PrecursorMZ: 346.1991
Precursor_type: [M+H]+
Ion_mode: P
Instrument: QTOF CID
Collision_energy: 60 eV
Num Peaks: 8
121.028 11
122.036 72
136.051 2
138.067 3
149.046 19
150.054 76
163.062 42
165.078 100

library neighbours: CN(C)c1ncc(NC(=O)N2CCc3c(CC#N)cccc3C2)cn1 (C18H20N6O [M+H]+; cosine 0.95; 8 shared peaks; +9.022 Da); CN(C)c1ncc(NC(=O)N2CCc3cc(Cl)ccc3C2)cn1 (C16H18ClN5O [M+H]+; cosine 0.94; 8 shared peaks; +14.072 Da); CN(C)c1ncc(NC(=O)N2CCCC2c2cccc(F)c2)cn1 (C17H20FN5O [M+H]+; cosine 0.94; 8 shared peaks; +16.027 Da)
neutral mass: 345.1913
candidate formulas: C11H26F3N7S (-1.2 ppm), C16H23N7O2 (+1.5 ppm), C21H28FNS (-2.4 ppm), C20H27NO4 (-6.3 ppm), C14H22F3N7 (+8.5 ppm); 33 CHNOPSFCl formulas within 10 ppm
formula: C16H23N7O2
fragments: 165.078 C7H9N4O+; 163.062 C7H7N4O+; 122.036 C5H4N3O+
name: N-[2-(dimethylamino)pyrimidin-5-yl]-2-[5-(propan-2-yl)-1,2,4-oxadiazol-3-yl]pyrrolidine-1-carboxamide
smiles: C(C)(C)c1nc(C2CCCN2C(=O)Nc2cnc(N(C)C)nc2)no1
